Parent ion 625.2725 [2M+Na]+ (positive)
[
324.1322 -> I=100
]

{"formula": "C16H19N3O3", "fragments": "324.1322 C16H19N3NaO3+", "instrument": "Bruker timsTOF Pro 2", "collision_energy": "40 eV", "ccs": "263.6"}
